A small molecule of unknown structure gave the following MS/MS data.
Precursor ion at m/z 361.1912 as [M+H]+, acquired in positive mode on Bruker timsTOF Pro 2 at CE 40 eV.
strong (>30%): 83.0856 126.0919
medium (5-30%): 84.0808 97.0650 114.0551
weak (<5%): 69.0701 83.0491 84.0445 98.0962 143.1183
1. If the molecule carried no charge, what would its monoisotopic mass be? 360.1831
2. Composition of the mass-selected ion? C15H29N4O4S+
3. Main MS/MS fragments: 126.0919 C7H12NO+, 98.0962 C6H12N+, 97.0650 C6H9O+, 84.0808 C5H10N+, 83.0856 C6H11+
4. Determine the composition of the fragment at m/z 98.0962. C6H12N+
5. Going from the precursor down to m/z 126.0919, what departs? C8H17N3O3S
6. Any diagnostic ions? 84.0808 = tetrahydropyridinium (piperidine type)
7. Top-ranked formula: C15H28N4O4S
8. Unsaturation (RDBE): 4
9. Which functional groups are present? sulfonamide, urea, piperidine, piperazine, morpholine
10. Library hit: 4-{[4-(4-methylpiperidine-1-carbonyl)piperazin-1-yl]sulfonyl}morpholine
11. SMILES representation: C1CN(C(=O)N2CCC(C)CC2)CCN1S(=O)(=O)N1CCOCC1
